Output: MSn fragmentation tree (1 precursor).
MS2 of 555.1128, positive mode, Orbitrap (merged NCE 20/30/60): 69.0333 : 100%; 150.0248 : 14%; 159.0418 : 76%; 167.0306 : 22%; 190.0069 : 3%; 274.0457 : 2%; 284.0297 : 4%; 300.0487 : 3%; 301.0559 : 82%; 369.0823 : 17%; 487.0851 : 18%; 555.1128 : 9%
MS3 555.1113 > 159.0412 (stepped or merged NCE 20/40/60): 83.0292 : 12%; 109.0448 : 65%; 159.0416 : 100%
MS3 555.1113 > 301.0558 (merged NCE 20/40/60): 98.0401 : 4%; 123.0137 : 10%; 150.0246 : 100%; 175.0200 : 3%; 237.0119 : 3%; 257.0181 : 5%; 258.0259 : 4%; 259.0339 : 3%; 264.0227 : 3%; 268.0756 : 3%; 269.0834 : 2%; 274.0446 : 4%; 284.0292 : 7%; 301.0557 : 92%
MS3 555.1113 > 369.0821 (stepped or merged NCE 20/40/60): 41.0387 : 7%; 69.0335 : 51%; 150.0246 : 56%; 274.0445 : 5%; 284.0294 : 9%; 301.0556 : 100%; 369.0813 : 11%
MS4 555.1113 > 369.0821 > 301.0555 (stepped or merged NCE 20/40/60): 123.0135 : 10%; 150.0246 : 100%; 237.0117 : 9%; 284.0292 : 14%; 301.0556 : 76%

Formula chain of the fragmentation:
C27H19F4N4O3S+ -(C19H13FN4O3S)-> C8H6F3+
C27H19F4N4O3S+ -(C13H9F3O2)-> C14H10FN4OS+
What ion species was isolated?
[M+H]+
Assigned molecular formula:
C27H18F4N4O3S
Which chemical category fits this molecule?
Ethers
Predicted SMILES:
N#Cc1c(Oc2ccc(F)c(NC(=O)Cc3cccc(C(F)(F)F)c3)c2)ccc2nc(NC(=O)C3CC3)sc12
